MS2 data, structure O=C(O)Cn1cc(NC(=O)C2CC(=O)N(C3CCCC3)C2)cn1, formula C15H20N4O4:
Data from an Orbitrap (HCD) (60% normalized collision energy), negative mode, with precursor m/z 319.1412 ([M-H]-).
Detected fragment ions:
{"peak_list": [[41.9980, 64, "CNO-"], [67.0295, 7, "C3H3N2-"], [70.0292, 17, "C3H4NO-"], [82.0292, 14, "C4H4NO-"], [97.0402, 7, "C4H5N2O-"], [98.0242, 100, "C4H4NO2-"], [109.0163, 5], [138.0919, 4, "C8H12NO-"], [166.0862, 4], [178.0869, 10, "C10H12NO2-"]]}
